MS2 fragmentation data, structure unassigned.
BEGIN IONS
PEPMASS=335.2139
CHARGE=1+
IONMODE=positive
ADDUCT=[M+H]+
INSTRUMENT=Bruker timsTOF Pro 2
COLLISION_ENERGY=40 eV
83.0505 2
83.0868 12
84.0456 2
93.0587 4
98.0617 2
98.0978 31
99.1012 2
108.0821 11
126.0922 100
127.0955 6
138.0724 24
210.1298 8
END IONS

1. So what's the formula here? C19H27FN2O2
2. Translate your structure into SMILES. CC1CC(C(=O)N2CC(c3cccc(F)c3)OCC2(C)C)CCN1
